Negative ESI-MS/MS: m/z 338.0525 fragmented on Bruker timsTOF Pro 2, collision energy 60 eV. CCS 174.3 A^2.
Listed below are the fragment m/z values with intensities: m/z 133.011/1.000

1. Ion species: [M-H]-
2. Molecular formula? C15H17NO4S2
3. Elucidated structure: CC1CCCN(S(=O)(=O)c2csc3ccccc23)C1C(=O)O
